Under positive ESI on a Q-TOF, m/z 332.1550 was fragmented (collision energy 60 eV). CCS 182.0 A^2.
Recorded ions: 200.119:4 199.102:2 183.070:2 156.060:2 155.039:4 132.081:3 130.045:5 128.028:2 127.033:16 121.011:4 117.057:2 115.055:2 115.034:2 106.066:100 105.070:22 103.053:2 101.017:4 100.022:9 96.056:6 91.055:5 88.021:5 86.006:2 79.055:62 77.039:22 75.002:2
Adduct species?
[M+H]+
Formula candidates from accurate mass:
C13H22FN5O2S (-0.3 ppm), C16H21N5OS (+3.1 ppm), C15H23ClFN3O2 (+4.4 ppm); 43 CHNOPSFCl formulas within 10 ppm
Composition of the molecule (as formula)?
C16H21N5OS
Main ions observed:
127.033 C5H7N2S+, 106.066 C7H8N+, 91.055 C7H7+, 79.055 C6H7+, 77.039 C6H5+
What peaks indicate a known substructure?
91.055 = benzyl/tropylium; 77.039 = phenyl
Tentative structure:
CCc1nsc(N2CCN(C(C(N)=O)c3ccccc3)CC2)n1
